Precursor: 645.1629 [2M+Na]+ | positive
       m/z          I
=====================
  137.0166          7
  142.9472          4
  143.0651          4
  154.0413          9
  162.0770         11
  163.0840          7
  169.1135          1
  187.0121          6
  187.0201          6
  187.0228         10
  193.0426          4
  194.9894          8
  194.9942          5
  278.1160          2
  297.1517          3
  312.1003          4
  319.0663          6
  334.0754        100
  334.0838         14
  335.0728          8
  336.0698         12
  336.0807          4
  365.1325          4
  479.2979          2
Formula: C12H17N5OS2
Fragments: 163.0840 C7H12N2NaO+, 137.0166 C6H5N2S+
Groups: thioether
Smiles: CC(C)(C)c1nnc(CSc2nnc(NC3CC3)s2)o1
Instrument: Bruker timsTOF Pro 2
Collision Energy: 60 eV
Ccs: 248.9
